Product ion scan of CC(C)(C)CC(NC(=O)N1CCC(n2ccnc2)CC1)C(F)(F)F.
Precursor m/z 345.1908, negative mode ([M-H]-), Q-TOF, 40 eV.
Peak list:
{"mz": [67.0302, 68.9960, 174.0738, 275.1885],
 "y": [459, 999, 585, 312]}
